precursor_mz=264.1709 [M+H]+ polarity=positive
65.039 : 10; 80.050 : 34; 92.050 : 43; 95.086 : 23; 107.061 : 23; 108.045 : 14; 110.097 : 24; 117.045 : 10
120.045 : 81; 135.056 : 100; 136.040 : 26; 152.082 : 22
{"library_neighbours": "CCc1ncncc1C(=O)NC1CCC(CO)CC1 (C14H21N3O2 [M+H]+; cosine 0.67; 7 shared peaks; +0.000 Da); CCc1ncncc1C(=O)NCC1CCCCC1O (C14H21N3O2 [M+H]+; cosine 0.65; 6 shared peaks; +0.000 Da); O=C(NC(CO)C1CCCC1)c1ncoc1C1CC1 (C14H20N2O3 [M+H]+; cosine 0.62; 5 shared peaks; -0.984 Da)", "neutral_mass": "263.1634", "formula": "C14H21N3O2", "smiles": "NCc1cc(C(=O)NC2CCCCC2CO)ccn1", "name": "2-(aminomethyl)-N-[2-(hydroxymethyl)cyclohexyl]pyridine-4-carboxamide", "instrument": "Bruker timsTOF Pro 2", "collision_energy": "40 eV", "ccs": "168.1"}
